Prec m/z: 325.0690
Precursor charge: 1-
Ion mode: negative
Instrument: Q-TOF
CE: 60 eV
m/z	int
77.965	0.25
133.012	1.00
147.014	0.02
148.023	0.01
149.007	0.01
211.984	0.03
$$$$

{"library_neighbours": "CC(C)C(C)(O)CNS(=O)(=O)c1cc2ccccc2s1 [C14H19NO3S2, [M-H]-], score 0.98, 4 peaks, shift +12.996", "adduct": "[M-H]-", "formula": "C14H18N2O3S2", "fragments": "211.984 C8H6NO2S2-; 133.012 C8H5S-; 77.965 NO2S-", "smiles": "CN1CCC(O)(CNS(=O)(=O)c2cc3ccccc3s2)C1", "name": "N-[(3-hydroxy-1-methylpyrrolidin-3-yl)methyl]-1-benzothiophene-2-sulfonamide"}
